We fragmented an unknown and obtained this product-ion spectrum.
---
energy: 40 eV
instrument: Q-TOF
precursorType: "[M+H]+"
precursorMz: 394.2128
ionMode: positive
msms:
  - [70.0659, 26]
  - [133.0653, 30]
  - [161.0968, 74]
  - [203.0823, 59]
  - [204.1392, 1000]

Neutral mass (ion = [M+H]+): 394.2128 - 1.0073 = 393.2055 Da.
Got 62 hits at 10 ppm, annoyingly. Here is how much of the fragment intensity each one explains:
C23H27N3O3 +0.7 ppm, 100%
C16H27N9OS -1.0 ppm, 100%
C13H25F2N9O3 +1.7 ppm, 100%
C20H28FN3O4 -2.2 ppm, 100%
Rather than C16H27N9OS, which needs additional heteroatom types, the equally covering C23H27N3O3 is selected (+0.7 ppm, RDBE 12).
Can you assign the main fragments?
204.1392 C13H18NO+, loss of C10H10N2O2
203.0823 C11H11N2O2+, loss of C12H17NO
161.0968 C11H13O+, loss of C12H15N3O2
133.0653 C9H9O+, loss of C14H19N3O2
The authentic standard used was 1-ethyl-2-{[4-(3-methoxyphenyl)piperidin-1-yl]methyl}-1H-1,3-benzodiazole-5-carboxylic acid, C23H27N3O3, SMILES CCn1c(CN2CCC(c3cccc(OC)c3)CC2)nc2cc(C(=O)O)ccc21.
